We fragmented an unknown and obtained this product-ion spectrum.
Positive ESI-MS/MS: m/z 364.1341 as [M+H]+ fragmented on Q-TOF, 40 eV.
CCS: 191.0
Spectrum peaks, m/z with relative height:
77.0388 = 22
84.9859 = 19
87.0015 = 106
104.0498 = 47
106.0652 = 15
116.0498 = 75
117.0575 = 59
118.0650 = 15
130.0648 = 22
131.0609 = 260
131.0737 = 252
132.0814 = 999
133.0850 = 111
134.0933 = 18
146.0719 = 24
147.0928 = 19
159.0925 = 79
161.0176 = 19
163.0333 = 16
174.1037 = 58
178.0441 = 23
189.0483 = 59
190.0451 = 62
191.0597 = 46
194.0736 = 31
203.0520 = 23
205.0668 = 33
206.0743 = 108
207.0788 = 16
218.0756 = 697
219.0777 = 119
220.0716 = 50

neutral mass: 363.1266
precursor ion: C18H18N7S+
diagnostic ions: 77.0388 = phenyl
formula: C18H17N7S
rdbe: 14
smiles: CCc1ccc(-c2nc(SCc3nnnn3-c3ccccc3)n[nH]2)cc1
